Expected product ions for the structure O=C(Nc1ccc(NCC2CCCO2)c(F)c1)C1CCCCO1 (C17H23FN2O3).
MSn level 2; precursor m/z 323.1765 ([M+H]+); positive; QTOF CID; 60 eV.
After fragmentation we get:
strong (>30%): 165.046 163.067 148.057 139.067 137.052 126.059 125.052 124.056 85.065
medium (5-30%): 163.031 151.068 145.077
